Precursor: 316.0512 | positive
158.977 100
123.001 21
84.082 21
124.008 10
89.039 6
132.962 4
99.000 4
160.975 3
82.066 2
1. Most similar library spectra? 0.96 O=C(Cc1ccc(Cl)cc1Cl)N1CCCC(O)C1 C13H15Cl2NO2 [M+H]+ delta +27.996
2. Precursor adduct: [M+H]+
3. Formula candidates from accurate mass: C11H16Cl2FNO4 (-0.4 ppm), C14H15Cl2NO3 (+3.3 ppm), C10H13ClF3N3OS (+6.1 ppm); 71 CHNOPSFCl formulas within 10 ppm
4. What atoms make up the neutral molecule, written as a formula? C14H15Cl2NO3
5. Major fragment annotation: 158.977 C7H5Cl2+; 124.008 C7H5Cl+; 123.001 C7H4Cl+; 89.039 C7H5+; 84.082 C5H10N+
6. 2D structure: CC1(C(=O)O)CCN(C(=O)Cc2ccc(Cl)c(Cl)c2)C1
7. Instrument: Bruker timsTOF Pro 2
8. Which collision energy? 60 eV
9. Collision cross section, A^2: 171.8
